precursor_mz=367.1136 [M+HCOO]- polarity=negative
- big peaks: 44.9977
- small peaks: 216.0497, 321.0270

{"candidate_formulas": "C8H21ClF2N6OS (-0.1 ppm), C14H13F3N6 (+0.1 ppm), C13H23ClF4S (+2.7 ppm); 31 CHNOPSFCl formulas within 5 ppm", "formula": "C14H13F3N6", "smiles": "CN(CCc1ccncc1)c1ccc2nnc(C(F)(F)F)n2n1", "instrument": "Orbitrap ID-X", "collision_energy": "NCE 15/20/60 merged"}
